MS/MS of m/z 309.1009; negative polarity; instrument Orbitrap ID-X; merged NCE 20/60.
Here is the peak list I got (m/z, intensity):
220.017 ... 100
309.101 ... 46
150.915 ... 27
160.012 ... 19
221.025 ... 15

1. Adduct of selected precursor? [M-H]-
2. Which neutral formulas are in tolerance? C15H19ClN2O3 (-0.8 ppm), C13H15FN4O4 (+1.4 ppm), C10H16F2N4O5 (-2.3 ppm), C14H11FN8 (-2.9 ppm), C13H23FO3S2 (+2.9 ppm); 21 CHNOPSFCl formulas within 5 ppm
3. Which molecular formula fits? C15H19ClN2O3
4. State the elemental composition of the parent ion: C15H18ClN2O3-
5. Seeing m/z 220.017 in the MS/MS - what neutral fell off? C4H11NO
6. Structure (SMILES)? CCN1CCOC(CC(=O)Nc2ccc(C)c(Cl)c2)C1=O
